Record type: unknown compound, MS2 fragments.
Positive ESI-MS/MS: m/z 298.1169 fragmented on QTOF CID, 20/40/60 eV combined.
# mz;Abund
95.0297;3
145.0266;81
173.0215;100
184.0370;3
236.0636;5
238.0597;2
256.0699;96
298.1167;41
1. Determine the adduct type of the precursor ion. [M+H]+
2. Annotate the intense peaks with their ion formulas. 256.0699 C11H9F3N3O+; 173.0215 C8H4F3O+; 145.0266 C7H4F3+
3. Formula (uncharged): C14H14F3N3O
4. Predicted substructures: amide; benzene ring; pyrazole; trifluoromethyl
5. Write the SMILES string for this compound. CC(C)n1cc(NC(=O)c2cccc(C(F)(F)F)c2)cn1
